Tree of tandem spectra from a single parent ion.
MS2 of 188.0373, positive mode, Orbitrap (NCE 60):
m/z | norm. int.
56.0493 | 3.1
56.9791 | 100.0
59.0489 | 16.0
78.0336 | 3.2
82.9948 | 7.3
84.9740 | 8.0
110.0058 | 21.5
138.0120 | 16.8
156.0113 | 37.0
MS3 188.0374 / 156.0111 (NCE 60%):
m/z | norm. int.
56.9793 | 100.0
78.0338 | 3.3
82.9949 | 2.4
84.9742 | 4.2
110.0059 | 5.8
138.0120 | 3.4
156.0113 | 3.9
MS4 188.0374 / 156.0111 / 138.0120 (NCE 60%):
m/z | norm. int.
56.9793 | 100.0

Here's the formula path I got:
C7H10NO3S+, minus CH4O gives C6H6NO2S+
Question: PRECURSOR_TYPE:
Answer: [M+H]+
Question: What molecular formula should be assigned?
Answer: C7H9NO3S
Question: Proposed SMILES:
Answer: OC(=O)c1csc(C(C)OC)n1
Question: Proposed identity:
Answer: 2-(1-methoxyethyl)-1,3-thiazole-4-carboxylic acid
